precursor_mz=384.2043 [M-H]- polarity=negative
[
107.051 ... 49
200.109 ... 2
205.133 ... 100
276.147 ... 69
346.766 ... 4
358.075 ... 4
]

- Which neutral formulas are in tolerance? C20H27N5O3 (+0.5 ppm), C15H27F4N5O2 (+3.9 ppm), C18H24FN9 (-6.0 ppm), C14H32ClN5O5 (+6.2 ppm), C20H32FNO3S (+7.5 ppm); 52 CHNOPSFCl formulas within 10 ppm
- Which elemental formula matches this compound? C20H27N5O3
- Top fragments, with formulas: 276.147 C13H18N5O2-, 107.051 C7H7O-
- double_bond_equivalents: 10
- Functional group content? amide; carbamate; benzene ring; piperidine
- SMILES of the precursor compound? CCCC(=O)N1CCC(c2n[nH]c(CNC(=O)OCc3ccccc3)n2)CC1
- Which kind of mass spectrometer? Bruker timsTOF Pro 2
- Energy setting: 40 eV
- CCS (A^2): 227.7
